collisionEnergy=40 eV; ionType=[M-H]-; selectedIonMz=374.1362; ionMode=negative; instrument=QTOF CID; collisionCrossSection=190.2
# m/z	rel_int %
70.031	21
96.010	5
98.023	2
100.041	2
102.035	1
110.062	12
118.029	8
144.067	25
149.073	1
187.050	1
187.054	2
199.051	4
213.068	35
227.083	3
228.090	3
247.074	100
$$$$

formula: C18H21N3O6
fragments: 213.068 C12H9N2O2-; 144.067 C6H10NO3-; 110.062 C6H8NO-; 96.010 C4H2NO2-; 70.031 C3H4NO-
groups: carboxylic acid, amide, methoxy, benzene ring, morpholine
smiles: OC(=O)CC1CN(C(=O)CCc2nc(-c3ccc(OC)cc3)no2)CCO1
